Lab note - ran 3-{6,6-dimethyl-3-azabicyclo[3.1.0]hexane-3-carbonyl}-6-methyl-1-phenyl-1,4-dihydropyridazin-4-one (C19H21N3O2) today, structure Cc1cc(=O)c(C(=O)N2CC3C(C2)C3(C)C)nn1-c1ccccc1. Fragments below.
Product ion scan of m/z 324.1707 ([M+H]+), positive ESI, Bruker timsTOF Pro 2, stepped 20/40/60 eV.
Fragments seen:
89.039:4 103.054:2 116.050:8 130.066:7 142.053:28[C9H6N2+] 156.069:3[C10H8N2+] 185.072:100[C11H9N2O+] 213.067:38[C12H9N2O2+] 230.093:7[C12H12N3O2+] 231.082:2 242.093:42[C13H12N3O2+] 324.171:69[C19H22N3O2+]
